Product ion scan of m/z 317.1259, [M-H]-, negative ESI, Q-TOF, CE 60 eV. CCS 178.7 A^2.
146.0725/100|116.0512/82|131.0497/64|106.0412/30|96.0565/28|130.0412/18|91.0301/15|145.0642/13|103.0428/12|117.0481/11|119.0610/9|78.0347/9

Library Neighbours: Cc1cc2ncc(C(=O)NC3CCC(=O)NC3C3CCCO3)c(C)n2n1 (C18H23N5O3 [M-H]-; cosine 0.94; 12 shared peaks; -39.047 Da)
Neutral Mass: 318.1328
Candidate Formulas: C15H18N4O4 (+1.2 ppm), C8H24ClN6O3P (-1.3 ppm), C12H22ClF3N2O2 (+3.1 ppm), C12H25ClF2N2OS (-3.9 ppm), C16H19FN4S (+5.4 ppm); 44 CHNOPSFCl formulas within 10 ppm
Formula: C15H18N4O4
Precursor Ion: C15H17N4O4-
Name: 1-{2,7-dimethylpyrazolo[1,5-a]pyrimidine-6-carbonyl}-3-methoxypyrrolidine-3-carboxylic acid
Smiles: COC1(C(=O)O)CCN(C(=O)c2cnc3cc(C)nn3c2C)C1
